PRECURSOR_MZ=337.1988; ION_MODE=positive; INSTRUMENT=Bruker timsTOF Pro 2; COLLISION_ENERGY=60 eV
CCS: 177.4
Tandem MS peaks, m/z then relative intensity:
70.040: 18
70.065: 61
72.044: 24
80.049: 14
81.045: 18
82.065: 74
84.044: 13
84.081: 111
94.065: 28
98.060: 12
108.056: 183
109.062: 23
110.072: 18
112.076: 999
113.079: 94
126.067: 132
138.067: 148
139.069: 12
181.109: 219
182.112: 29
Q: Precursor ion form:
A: [M+H]+
Q: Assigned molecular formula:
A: C15H24N6O3
Q: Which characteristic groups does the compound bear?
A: amide; lactam; tertiary amine; morpholine
Q: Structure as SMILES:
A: O=C(CN1CCOC(Cn2cncn2)C1)NC1CCCCNC1=O
